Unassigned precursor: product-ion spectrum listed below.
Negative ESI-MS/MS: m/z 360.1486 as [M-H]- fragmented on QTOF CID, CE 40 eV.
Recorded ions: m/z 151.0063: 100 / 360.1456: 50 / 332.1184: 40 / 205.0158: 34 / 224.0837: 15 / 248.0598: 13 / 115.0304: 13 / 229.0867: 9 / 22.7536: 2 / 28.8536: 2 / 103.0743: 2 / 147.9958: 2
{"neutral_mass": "361.1557", "precursor_ion": "C19H23ClN3O2-", "neutral_losses": "C2H4 (ethylene) to 332.1184", "formula": "C19H24ClN3O2", "smiles": "N#Cc1ccc(NC(=O)CCN2CCOCC(C3CCC3)C2)cc1Cl", "name": "N-(3-chloro-4-cyanophenyl)-3-(6-cyclobutyl-1,4-oxazepan-4-yl)propanamide"}
